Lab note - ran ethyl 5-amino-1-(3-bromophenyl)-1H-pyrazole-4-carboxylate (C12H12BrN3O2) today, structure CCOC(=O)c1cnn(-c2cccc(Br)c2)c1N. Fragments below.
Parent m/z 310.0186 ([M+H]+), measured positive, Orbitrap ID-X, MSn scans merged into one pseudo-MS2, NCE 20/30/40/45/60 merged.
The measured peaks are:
mz = [310.0187, 263.9766, 281.9874, 130.0524, 185.0583, 157.0633, 158.0473, 103.0415, 145.0395, 132.0680, 237.9974, 76.0306, 118.0524, 142.0524, 208.9709, 221.9551]
ab = [999, 523, 478, 203, 123, 118, 96, 92, 83, 67, 61, 49, 48, 33, 30, 29]
